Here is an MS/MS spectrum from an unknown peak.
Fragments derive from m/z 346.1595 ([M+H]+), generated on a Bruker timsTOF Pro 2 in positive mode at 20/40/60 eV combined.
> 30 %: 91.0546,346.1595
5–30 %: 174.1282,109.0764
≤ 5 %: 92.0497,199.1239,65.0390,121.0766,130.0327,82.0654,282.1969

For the [M+H]+ case the neutral comes to 346.1595 - 1.0073 = 345.1522 Da.
Taking C18H23N3O2S from the 57 candidates at 10 ppm (+3.3 ppm error, RDBE 9).
Product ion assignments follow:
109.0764 C6H9N2+, loss of C12H15NO2S
92.0497 C6H6N+, loss of C12H18N2O2S
91.0546 C7H7+, loss of C11H17N3O2S; benzyl/tropylium
Portions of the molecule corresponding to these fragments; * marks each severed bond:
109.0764 *NCc1ccccn1
92.0497 *Cc1ccccn1
91.0546 *Cc1ccccc1
Match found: C18H23N3O2S / O=S(=O)(Cc1ccccc1)N1CCC(NCc2ccccn2)CC1
